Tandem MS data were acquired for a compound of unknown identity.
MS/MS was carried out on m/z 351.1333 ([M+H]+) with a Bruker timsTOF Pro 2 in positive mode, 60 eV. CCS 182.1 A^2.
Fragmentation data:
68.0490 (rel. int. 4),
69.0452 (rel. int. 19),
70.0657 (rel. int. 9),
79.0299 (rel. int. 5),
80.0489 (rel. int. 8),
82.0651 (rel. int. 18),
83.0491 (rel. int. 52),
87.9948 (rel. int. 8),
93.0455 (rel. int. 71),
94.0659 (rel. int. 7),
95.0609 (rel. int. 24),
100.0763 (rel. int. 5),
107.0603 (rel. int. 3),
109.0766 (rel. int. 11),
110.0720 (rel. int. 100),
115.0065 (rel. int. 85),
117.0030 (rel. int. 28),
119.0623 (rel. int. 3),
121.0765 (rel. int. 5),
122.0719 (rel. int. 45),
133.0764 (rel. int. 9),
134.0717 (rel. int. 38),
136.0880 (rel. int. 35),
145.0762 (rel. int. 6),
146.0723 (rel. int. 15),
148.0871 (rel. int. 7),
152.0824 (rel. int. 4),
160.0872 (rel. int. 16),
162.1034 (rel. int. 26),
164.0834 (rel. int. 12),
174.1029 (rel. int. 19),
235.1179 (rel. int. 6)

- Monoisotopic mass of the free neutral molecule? 350.1258
- Assign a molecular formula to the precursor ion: C15H20ClN6O2+
- List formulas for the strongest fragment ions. 115.0065 C4H4ClN2+; 110.0720 C5H8N3+; 93.0455 C5H5N2+
- The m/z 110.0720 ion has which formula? C5H8N3+
- How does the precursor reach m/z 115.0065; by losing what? C11H16N4O2
- Assigned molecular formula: C15H19ClN6O2
- What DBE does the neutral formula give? 9
- Moieties: amide; aniline nitrogen; pyrazole; pyrimidine; aryl chloride
- Structure, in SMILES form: Cc1nccc(NC2COCCC2NC(=O)Cn2cc(Cl)cn2)n1
